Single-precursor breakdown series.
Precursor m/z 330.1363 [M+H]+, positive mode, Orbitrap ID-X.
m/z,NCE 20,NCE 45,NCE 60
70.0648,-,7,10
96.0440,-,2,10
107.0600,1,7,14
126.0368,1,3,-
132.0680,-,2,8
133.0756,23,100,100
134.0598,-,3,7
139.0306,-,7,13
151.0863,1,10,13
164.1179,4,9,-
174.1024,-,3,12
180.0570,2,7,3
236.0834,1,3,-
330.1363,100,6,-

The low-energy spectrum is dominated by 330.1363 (C18H21ClN3O+), the high-energy spectrum by 133.0756 (C8H9N2+).
What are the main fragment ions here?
174.1024 C10H12N3+, 139.0306 C8H8Cl+, 133.0756 C8H9N2+, 107.0600 C6H7N2+, 96.0440 C5H6NO+, 70.0648 C4H8N+
Empirical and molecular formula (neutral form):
C18H20ClN3O
Connectivity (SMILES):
CN(C(=O)CCc1cccc(Cl)c1)C1CN(c2ccccn2)C1
